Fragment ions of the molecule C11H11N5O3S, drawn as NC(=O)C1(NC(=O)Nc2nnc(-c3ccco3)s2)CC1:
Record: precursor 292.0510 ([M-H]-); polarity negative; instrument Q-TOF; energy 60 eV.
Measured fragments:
97.983: 1.00 "C2N3S-"
72.986: 0.37
82.995: 0.16
110.991: 0.09
125.037: 0.05 "C5H5N2O2-"
79.019: 0.03
110.987: 0.03
82.029: 0.02 "C4H4NO-"
